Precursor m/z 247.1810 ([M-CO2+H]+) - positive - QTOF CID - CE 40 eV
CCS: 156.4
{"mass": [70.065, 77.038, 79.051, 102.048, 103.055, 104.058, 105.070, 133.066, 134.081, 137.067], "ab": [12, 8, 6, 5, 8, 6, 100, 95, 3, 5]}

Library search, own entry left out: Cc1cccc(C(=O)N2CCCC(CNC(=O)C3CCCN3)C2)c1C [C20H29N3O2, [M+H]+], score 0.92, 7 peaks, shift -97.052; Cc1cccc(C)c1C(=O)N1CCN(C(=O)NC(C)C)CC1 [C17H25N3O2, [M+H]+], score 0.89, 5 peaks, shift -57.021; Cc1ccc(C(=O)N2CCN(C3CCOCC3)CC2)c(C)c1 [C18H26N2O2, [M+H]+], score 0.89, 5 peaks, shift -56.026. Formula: C16H22N2O3. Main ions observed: 133.066 C9H9O+; 105.070 C8H9+; 103.055 C8H7+; 102.048 C8H6+; 77.038 C6H5+; 70.065 C4H8N+. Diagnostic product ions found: 77.038 = phenyl; 70.065 = pyrrolinium (proline/pyrrolidine immonium). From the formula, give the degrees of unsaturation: 7. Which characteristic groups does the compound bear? carboxylic acid, amide, tertiary amine, benzene ring, pyrrolidine. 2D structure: Cc1ccccc1CNC(=O)CN1CCCC1(C)C(=O)O.
